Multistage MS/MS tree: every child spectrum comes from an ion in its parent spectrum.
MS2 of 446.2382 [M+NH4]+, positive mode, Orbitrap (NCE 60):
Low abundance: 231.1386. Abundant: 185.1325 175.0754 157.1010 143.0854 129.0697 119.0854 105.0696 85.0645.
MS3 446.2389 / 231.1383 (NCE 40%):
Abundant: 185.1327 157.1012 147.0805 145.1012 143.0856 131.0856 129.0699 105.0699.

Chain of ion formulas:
C21H36NO9+, minus C6H17NO7 gives C15H19O2+
1. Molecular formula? C21H32O9
2. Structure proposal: C=C1C(=O)OC2CC(C)=C(C(C)CCCOC3OC(CO)C(O)C(O)C3O)C(O)C12
